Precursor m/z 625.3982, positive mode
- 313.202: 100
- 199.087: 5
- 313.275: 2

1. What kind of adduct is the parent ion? [2M+H]+
2. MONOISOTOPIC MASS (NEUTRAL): 312.1950
3. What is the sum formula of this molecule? C18H24N4O
4. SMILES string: Cc1cc(C)n(-c2ccc(C(=O)N3CCNC(C)(C)C3)cc2)n1
5. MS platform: Bruker timsTOF Pro 2
6. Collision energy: 40 eV
7. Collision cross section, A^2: 257.1
